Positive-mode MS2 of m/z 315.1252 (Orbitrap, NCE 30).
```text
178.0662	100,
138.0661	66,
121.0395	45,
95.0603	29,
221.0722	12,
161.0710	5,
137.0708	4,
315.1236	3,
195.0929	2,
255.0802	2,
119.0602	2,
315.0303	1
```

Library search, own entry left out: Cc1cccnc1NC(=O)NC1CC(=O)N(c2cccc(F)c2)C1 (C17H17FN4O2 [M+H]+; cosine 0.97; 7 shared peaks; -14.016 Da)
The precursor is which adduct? [M+H]+
Formula: C16H15FN4O2
Which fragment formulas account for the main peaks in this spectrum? 221.0722 C11H10FN2O2+, 178.0662 C10H9FNO+, 161.0710 C9H9N2O+, 138.0661 C6H8N3O+, 121.0395 C6H5N2O+, 95.0603 C5H7N2+
Resolved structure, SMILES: O=C(Nc1ccccn1)NC1CC(=O)N(c2ccc(F)cc2)C1
